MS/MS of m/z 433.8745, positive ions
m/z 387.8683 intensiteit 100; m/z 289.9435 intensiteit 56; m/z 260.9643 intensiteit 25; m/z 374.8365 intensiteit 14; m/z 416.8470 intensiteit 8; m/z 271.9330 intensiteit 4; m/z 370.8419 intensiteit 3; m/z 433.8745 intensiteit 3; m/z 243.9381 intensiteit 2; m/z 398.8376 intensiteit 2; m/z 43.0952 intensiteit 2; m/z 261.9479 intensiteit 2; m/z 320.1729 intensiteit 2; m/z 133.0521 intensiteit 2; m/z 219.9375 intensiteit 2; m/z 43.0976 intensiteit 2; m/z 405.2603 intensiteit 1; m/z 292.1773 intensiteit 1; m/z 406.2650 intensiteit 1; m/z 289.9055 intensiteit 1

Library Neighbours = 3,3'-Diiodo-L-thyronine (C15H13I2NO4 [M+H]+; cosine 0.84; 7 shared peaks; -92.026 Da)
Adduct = [M+H]+
Formula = C9H9I2NO3
Fragments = 387.8683 C8H8I2NO+, 289.9435 C9H7IO3+, 260.9643 C8H8INO+
Class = Organic acids and derivatives / Carboxylic acids and derivatives
Groups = carboxylic acid, phenol, primary amine, benzene ring
Name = 3,5-Diiodo-L-tyrosine
Smiles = NC(Cc1cc(I)c(O)c(I)c1)C(=O)O
Main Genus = Homo
Instrument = Orbitrap ID-X
Collision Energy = NCE 30%
